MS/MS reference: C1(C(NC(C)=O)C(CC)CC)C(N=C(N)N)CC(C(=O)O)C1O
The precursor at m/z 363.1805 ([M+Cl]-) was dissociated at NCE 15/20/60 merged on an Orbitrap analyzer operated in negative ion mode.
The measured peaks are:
  Peak m/z      Abund Annotation
   41.0143          4      CHN2-
   41.9983          3       CNO-
   58.0296         20    C2H4NO-
   65.0395          4
   83.0501         15     C5H7O-
  140.1084          2
  147.1180          5
  165.1284          5   C11H17O-
  250.1542          2 C13H20N3O2-
  268.1543          4 C14H22NO4-
  285.1810          4
  309.1920          2 C15H25N4O3-
  327.2026        100 C15H27N4O4-
  363.1793          5
